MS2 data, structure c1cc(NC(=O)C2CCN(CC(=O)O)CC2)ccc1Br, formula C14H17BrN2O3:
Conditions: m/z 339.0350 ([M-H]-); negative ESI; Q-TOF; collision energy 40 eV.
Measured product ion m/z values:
78.919: I = 49
169.960: I = 76
281.029: I = 9
293.029: I = 3
295.045: I = 100
